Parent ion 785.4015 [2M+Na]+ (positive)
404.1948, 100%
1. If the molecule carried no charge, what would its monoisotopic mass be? 381.2052
2. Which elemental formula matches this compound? C22H27N3O3
3. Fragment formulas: 404.1948 C22H27N3NaO3+
4. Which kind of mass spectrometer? Bruker timsTOF Pro 2
5. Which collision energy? stepped 20/40/60 eV
6. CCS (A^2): 285.6
